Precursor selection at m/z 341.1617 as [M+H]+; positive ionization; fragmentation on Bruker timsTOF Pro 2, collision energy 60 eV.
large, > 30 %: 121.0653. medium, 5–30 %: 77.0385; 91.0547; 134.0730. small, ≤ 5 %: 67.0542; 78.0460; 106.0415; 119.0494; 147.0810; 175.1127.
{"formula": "C18H20N4O3", "groups": "methoxy, benzene ring", "smiles": "COc1ccc(C2(c3nc(Cc4noc(C)n4)no3)CCCC2)cc1"}
